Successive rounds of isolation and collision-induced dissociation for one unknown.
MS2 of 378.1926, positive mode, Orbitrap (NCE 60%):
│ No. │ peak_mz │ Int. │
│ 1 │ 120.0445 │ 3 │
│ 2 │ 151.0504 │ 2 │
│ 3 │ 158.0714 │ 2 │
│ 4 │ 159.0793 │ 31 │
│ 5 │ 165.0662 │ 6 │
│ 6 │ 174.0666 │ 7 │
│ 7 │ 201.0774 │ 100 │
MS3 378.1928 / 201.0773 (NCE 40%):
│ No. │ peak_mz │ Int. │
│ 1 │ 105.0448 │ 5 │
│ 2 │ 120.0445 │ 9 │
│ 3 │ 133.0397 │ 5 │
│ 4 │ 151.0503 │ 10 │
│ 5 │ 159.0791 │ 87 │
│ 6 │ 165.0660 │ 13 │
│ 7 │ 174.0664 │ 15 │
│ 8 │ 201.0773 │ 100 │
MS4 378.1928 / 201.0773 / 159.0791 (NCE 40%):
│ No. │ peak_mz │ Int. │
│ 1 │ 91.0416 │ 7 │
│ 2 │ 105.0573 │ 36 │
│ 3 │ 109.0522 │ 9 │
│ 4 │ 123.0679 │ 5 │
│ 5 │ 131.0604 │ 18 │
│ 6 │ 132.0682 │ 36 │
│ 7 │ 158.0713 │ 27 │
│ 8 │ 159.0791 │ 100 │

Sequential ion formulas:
C21H24N5O2+, minus C11H15NO gives C10H9N4O+, minus CNO gives C9H9N3+
ADDUCT: [M+H]+
FORMULA: C21H23N5O2
SMILES: CC1CN(C(=O)NCc2ccc(-n3ccnc3)nc2)CC(c2ccccc2)O1
